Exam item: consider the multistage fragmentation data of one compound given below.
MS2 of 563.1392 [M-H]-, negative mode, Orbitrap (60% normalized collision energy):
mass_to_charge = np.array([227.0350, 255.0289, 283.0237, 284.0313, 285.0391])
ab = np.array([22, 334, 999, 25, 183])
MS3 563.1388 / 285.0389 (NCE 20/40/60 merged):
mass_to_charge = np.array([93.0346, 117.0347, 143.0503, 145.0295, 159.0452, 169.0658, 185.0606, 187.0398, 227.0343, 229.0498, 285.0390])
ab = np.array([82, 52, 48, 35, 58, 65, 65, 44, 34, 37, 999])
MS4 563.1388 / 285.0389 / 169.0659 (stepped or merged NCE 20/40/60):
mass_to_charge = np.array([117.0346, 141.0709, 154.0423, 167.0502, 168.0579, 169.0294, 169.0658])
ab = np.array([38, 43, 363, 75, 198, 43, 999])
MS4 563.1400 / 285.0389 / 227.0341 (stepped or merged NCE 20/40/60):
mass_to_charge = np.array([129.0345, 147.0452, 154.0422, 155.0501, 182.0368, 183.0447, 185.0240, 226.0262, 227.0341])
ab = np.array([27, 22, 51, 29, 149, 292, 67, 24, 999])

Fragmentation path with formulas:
C26H27O14-, minus C11H18O8 gives C15H9O6-, minus C2H2O2 gives C13H7O4-
Formula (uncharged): C26H28O14
Pathway, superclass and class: Shikimates and Phenylpropanoids / Flavonoids / Flavonols
Which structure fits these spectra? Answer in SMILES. CC1OC(Oc2cc(O)c3c(=O)c(OC4OCC(O)C(O)C4O)c(-c4ccc(O)cc4)oc3c2)C(O)C(O)C1O
Give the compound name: Kaenpferol 3-xyloside 7-rhamnoside
List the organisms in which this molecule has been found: Vicia faba, Lotus tenuis, among others
